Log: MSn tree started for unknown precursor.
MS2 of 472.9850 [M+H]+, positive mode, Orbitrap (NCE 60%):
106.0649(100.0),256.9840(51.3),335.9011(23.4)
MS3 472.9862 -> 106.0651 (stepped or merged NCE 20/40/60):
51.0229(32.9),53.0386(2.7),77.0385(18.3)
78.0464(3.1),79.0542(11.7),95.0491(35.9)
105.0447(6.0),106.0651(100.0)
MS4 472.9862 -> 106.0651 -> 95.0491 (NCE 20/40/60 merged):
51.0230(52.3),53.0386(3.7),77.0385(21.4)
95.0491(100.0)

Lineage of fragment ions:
C21H19Br2N2O+ -(C14H11Br2NO)-> C7H8N+
1. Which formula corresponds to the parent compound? C21H18Br2N2O
2. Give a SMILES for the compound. OC(CNc1ccccc1)Cn1c2ccc(Br)cc2c2cc(Br)ccc21
3. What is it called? P7C3
